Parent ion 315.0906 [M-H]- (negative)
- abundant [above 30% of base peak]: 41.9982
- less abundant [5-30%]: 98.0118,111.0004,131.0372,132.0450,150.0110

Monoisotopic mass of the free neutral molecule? 316.0979
So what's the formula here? C17H17ClN2O2
Identify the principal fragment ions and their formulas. 150.0110 C8H5ClN-, 132.0450 C8H6NO-, 111.0004 C6H4Cl-, 98.0118 C3H2N2O2-, 41.9982 CNO-
Best-matching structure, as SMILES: CC(NC(=O)CNC(=O)c1cccc(Cl)c1)c1ccccc1
Instrument: Orbitrap ID-X
CE: NCE 60
